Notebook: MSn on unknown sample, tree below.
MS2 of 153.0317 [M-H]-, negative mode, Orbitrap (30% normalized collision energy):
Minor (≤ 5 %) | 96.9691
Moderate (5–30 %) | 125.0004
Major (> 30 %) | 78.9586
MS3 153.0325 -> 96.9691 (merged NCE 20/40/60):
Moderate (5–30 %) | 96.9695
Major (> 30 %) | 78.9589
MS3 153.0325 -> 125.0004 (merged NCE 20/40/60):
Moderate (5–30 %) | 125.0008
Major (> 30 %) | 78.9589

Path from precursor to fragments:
C4H10O4P- -(C4H8)-> H2O4P-
C4H10O4P- -(C2H4)-> C2H6O4P-
FORMULA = C4H11O4P
SMILES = O(CC)P(=O)(O)OCC
NAME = diethyl hydrogen phosphate
